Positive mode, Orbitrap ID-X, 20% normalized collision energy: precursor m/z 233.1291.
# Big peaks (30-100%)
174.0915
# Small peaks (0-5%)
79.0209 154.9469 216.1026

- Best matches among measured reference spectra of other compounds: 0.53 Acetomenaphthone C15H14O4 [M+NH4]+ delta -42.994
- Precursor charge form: [M+H]+
- What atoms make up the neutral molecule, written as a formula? C13H16N2O2
- What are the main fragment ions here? 216.1026 C13H14NO2+; 174.0915 C11H12NO+
- Chemotaxonomic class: Organoheterocyclic compounds > Indoles and derivatives > Indoles
- Proposed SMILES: COc1ccc2[nH]cc(CCNC(C)=O)c2c1
- Any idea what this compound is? Melatonin
- Natural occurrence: Homo sapiens, Trigonella foenum-graecum and 8 more
